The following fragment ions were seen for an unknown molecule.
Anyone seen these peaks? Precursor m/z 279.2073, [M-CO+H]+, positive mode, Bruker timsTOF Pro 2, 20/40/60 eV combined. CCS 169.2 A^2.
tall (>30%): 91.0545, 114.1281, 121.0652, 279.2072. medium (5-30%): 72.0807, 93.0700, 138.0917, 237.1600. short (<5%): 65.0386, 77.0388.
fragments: 237.1600 C13H21N2O2+, 121.0652 C8H9O+, 114.1281 C7H16N+, 91.0545 C7H7+, 72.0807 C4H10N+
diagnostic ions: 91.0545 = benzyl/tropylium
formula: C17H26N2O3
smiles: COc1cc(CCC(=O)N2CCC(N)CC2C)cc(OC)c1
